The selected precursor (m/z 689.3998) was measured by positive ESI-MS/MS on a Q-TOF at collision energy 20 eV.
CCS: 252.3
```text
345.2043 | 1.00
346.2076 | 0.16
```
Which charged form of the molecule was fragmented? [2M+H]+
Which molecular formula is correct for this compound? C17H24N6O2
DBE: 9
